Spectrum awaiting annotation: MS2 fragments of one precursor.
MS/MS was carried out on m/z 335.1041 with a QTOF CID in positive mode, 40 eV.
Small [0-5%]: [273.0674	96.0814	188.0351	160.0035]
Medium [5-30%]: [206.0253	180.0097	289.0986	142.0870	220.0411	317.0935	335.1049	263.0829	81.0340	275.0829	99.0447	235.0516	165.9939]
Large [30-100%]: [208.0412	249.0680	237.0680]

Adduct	[M+H]+
Neutral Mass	334.0963
Precursor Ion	C14H18F3N2O2S+
Fragments	249.0680 C10H12F3N2S+; 237.0680 C11H13N2O2S+; 208.0412 C8H9F3NS+
Formula	C14H17F3N2O2S
Rdbe	6
Groups	carboxylic acid, tertiary amine, piperidine, thiazole, trifluoromethyl
Smiles	O=C(O)C1CC1CN1CCCC(c2nc(C(F)(F)F)cs2)C1
Name	rac-(1R,2R)-2-({3-[4-(trifluoromethyl)-1,3-thiazol-2-yl]piperidin-1-yl}methyl)cyclopropane-1-carboxylic acid
